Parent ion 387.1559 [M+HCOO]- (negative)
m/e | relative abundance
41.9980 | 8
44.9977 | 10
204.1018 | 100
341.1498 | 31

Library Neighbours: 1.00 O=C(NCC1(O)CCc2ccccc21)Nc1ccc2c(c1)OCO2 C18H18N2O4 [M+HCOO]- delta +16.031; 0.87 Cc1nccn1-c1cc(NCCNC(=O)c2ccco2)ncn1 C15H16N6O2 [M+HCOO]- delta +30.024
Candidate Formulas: C19H22N2O4 (-0.8 ppm), C11H24ClFN6O3 (-1.6 ppm), C19H28ClFS (-2.1 ppm), C14H25F3N2O2S (-3.5 ppm), C13H31N2O2PS2 (+3.6 ppm); 28 CHNOPSFCl formulas within 5 ppm
Formula: C19H22N2O4
Fragments: 341.1498 C19H21N2O4-, 44.9977 CHO2-, 41.9980 CNO-
Neutral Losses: CH2O2 (formic acid from the adduct) to 341.1498
Diagnostic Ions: 41.9980 = cyanate
Smiles: CC(O)(CCc1ccccc1)CNC(=O)Nc1ccc2c(c1)OCO2
Instrument: Orbitrap ID-X
Collision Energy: NCE 20
